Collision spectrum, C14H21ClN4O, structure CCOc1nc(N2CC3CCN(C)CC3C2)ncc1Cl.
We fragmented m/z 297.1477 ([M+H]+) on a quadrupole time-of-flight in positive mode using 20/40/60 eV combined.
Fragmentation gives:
110.097[101], 128.985[74], 158.012[183], 224.058[81], 226.071[125], 269.116[137], 297.148[999]
